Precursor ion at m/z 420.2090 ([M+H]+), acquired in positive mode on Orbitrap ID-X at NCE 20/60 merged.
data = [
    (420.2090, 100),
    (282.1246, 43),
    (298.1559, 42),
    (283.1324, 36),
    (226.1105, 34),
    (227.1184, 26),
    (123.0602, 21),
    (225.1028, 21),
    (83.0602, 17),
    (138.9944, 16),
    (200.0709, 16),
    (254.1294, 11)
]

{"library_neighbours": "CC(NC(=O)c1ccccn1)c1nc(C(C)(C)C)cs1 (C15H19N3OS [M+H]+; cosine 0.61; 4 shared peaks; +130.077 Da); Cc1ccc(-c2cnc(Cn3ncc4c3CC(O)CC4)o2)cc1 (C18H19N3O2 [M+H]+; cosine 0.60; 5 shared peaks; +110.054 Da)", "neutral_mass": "419.2009", "formula": "C25H26FN3O2", "fragments": "298.1559 C17H20N3O2+; 283.1324 C16H17N3O2+; 282.1246 C16H16N3O2+; 227.1184 C14H15N2O+; 226.1105 C14H14N2O+; 225.1028 C14H13N2O+; 123.0602 C8H8F+; 83.0602 C4H7N2+", "rdbe": "14", "class": "Organoheterocyclic compounds > Azoles > Imidazoles", "groups": "lactam; methoxy; benzene ring; imidazole; aryl fluoride", "smiles": "COc1cc(C=C2CCCN(C(C)c3ccc(F)cc3)C2=O)ccc1-n1cnc(C)c1"}
